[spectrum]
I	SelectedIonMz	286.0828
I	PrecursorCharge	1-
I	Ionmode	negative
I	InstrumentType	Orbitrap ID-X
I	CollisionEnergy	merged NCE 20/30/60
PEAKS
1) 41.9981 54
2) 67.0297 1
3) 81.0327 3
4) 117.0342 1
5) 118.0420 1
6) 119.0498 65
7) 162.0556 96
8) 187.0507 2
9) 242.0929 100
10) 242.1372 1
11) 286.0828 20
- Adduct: [M-H]-
- What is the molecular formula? C14H13N3O4
- Structure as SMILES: O=C(O)Cn1ccc(NC(=O)c2ccc3c(c2)CCO3)n1
